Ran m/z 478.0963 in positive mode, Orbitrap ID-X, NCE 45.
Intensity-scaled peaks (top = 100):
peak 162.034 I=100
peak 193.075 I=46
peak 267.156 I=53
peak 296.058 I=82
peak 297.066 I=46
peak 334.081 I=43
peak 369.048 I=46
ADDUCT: [M+H]+
NEUTRAL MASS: 477.0883
FORMULA: C21H15F4N5O2S
PRECURSOR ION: C21H16F4N5O2S+
FRAGMENTS: 162.034 C9H5FNO+
CLASS: Azolidines / Imidazolidines
GROUPS: amide; lactam; aniline nitrogen; nitrile; benzene ring; pyridine; trifluoromethyl
SMILES: c1(C#N)ncc(N2C(=O)C3(CCC3)N(c3ccc(C(=O)NC)c(F)c3)C2=S)cc1C(F)(F)F
NAME: apalutamide
